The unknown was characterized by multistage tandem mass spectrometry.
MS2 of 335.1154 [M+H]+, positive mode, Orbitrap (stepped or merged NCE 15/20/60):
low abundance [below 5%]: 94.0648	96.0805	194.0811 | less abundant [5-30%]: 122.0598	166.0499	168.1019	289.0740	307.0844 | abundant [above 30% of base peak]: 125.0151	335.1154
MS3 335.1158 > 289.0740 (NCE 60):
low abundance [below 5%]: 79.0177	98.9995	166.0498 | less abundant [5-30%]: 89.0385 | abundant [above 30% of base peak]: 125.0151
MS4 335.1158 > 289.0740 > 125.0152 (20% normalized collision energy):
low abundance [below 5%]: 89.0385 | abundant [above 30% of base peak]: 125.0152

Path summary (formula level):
C17H20ClN2O3+ -(C2H6O)-> C15H14ClN2O2+ -(C8H8N2O2)-> C7H6Cl+
Formula	C17H19ClN2O3
Smiles	CCOC(=O)c1[nH]c(C)c(C(=O)NCc2cccc(Cl)c2)c1C
